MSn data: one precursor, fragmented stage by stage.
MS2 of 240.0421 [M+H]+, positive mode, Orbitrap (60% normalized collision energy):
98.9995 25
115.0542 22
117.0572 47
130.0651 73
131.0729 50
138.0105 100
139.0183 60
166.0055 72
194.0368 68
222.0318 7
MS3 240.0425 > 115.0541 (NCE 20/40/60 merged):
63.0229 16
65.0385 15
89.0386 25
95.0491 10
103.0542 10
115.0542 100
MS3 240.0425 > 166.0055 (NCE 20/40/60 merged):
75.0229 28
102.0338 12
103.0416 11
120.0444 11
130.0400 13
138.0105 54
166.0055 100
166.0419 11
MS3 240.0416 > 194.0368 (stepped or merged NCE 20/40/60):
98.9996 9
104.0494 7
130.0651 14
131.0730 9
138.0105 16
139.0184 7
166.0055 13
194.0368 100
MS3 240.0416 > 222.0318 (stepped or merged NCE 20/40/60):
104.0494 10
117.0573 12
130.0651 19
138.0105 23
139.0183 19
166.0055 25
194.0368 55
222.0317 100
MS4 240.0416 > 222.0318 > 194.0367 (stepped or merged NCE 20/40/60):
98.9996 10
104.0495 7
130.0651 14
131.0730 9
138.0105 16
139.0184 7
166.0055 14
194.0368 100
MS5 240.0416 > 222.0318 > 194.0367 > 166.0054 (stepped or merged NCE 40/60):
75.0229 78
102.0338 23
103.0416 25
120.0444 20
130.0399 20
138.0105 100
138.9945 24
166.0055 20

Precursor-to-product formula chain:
C11H11ClNO3+ -(C3H6O2)-> C8H5ClNO+
C11H11ClNO3+ -(CH2O2)-> C10H9ClNO+
C11H11ClNO3+ -(H2O)-> C11H9ClNO2+ -(CO)-> C10H9ClNO+ -(C2H4)-> C8H5ClNO+
formula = C11H10ClNO3
smiles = O=C(O)c1cc(N2CCCC2=O)ccc1Cl
name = 2-CHLORO-5-(2-OXOPYRROLIDIN-1-YL)BENZOIC ACID
